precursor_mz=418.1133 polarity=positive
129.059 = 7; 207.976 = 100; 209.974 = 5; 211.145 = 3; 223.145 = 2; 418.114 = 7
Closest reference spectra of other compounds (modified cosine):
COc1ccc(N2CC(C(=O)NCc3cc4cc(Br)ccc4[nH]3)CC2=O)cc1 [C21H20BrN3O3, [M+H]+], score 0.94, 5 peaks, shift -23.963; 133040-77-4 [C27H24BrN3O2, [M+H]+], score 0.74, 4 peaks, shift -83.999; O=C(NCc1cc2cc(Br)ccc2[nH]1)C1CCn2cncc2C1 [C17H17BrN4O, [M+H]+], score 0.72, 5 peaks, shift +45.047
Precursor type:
[M+H]+
Give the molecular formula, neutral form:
C20H24BrN3O2
Can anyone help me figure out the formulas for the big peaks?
207.976 C9H7BrN+, 129.059 C9H7N+
Inferred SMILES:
O=C(NCc1cc2cc(Br)ccc2[nH]1)C1CC(=O)N(C2CCCCC2)C1
Instrument:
Bruker timsTOF Pro 2
Energy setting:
20/40/60 eV combined
CCS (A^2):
189.9
